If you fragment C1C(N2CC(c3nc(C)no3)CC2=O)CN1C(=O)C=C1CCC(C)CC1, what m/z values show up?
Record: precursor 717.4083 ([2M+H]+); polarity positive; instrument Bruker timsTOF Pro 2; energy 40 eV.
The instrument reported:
Dominant (above 30% of base peak): [224.1035,359.2082 [C19H27N4O3+]]
Intermediate (5-30%): [137.0974 [C9H13O+]]
Minor (below 5%): [223.1189 [C10H15N4O2+]]
